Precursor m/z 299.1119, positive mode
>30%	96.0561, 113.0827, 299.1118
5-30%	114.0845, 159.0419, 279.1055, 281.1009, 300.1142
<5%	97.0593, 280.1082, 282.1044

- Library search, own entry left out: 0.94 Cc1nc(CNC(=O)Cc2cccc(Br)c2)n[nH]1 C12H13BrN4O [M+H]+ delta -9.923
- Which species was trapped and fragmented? [M+H]+
- Which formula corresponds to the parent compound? C13H13F3N4O
- Which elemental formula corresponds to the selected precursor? C13H14F3N4O+
- Main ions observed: 281.1009 C13H12F3N4+, 113.0827 C4H9N4+, 96.0561 C4H6N3+
- SMILES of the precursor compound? Cc1nc(CNC(=O)Cc2cccc(C(F)(F)F)c2)n[nH]1
- Instrument: Bruker timsTOF Pro 2
- CE: 20 eV
- CCS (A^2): 165.7
